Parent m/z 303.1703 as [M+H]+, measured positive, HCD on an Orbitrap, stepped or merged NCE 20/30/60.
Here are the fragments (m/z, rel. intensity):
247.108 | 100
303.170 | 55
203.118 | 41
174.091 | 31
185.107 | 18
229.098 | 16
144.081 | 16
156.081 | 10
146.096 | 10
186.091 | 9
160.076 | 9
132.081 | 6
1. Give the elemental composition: C17H22N2O3
2. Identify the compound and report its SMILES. n1cccc2c1CC1(CCN(C(=O)OC(C)(C)C)CC1)C2=O
